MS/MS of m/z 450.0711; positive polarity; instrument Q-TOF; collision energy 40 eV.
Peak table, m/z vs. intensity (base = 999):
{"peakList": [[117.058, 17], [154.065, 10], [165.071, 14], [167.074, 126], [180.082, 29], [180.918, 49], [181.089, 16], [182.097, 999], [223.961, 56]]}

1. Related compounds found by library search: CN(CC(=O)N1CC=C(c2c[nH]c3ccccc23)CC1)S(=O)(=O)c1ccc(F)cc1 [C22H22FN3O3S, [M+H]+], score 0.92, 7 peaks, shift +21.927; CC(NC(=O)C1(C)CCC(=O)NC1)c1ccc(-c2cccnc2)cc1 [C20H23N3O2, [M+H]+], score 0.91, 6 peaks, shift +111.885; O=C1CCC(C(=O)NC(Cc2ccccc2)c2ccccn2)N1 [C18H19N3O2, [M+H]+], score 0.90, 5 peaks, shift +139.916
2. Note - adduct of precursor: [M+H]+
3. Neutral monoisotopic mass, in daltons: 449.0635
4. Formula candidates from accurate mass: C12H13ClF5N7O4 (+0.1 ppm), C22H15ClF3NO4 (-0.8 ppm), C20H20ClN3O3S2 (+0.8 ppm), C15H9F2N9O6 (-1.3 ppm), C26H9F2N3O3 (+5.8 ppm); 350 CHNOPSFCl formulas within 10 ppm
5. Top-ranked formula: C20H20ClN3O3S2
6. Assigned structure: CN(CC(=O)N1CC=C(c2c[nH]c3ccccc23)CC1)S(=O)(=O)c1ccc(Cl)s1
